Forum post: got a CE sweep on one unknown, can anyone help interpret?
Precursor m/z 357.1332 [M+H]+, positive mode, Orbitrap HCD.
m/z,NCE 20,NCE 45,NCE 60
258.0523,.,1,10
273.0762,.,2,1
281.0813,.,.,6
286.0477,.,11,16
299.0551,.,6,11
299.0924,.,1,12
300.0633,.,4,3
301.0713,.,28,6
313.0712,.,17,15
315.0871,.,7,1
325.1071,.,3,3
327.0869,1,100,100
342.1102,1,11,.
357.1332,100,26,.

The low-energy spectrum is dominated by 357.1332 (C20H21O6+), the high-energy spectrum by 327.0869 (C18H15O6+).
fragments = 342.1102 C19H18O6+, 327.0869 C18H15O6+, 313.0712 C17H13O6+, 301.0713 C16H13O6+, 299.0924 C17H15O5+, 299.0551 C16H11O6+, 286.0477 C15H10O6+
formula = C20H20O6
smiles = COC1=C(O)c2c(O)c3c(c4c(C)cc(O)c(c24)C1=O)OC(C)C3(C)C
name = (+/-)-Deoxyherqueinone
